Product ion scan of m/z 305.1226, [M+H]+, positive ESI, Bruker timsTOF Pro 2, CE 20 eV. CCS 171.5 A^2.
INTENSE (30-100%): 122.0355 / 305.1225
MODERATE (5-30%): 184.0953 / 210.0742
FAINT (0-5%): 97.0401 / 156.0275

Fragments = 210.0742 C8H11F3NO2+; 184.0953 C7H13F3NO+; 156.0275 C4H5F3NO2+
Formula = C12H15F3N4O2
Smiles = CC1(C)CN(C(=O)Nc2ccnnc2)CC(C(F)(F)F)O1
Name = 2,2-dimethyl-N-(pyridazin-4-yl)-6-(trifluoromethyl)morpholine-4-carboxamide
